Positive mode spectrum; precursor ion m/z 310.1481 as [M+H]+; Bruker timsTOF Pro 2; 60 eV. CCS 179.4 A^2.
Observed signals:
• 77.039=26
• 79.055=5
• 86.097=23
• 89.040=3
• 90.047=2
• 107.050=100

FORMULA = C16H23NO3S
GROUPS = amide, benzene ring
SMILES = CCN(C(=O)Cc1ccc(S(=O)(=O)C(C)C)cc1)C1CC1
